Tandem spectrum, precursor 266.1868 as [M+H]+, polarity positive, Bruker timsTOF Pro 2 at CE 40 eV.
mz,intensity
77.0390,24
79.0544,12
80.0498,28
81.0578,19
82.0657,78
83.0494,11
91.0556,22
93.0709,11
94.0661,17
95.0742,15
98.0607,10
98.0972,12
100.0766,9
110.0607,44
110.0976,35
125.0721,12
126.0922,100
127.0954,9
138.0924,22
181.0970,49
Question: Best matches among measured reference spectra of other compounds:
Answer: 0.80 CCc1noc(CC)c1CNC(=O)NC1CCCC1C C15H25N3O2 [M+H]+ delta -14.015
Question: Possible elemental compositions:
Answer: C14H23N3O2 (+1.9 ppm), C11H24FN3O3 (-2.4 ppm), C13H28ClNO2 (-5.0 ppm), C9H24ClN7 (+5.1 ppm), C7H20FN9O (+7.7 ppm); 7 CHNOPSFCl formulas within 10 ppm
Question: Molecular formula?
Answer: C14H23N3O2
Question: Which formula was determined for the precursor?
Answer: C14H24N3O2+
Question: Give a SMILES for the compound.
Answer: CCc1noc(CC)c1CNC(=O)NC1CC(C)C1
